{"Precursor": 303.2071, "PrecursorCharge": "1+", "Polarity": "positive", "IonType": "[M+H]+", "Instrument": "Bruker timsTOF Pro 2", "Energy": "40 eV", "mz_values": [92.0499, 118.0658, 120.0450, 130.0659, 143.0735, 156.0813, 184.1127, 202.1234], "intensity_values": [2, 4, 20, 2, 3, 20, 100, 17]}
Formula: C18H26N2O2
Smiles: c1cccc(NC2CCCCC2)c1C(=O)N1CCC(C)(O)C1
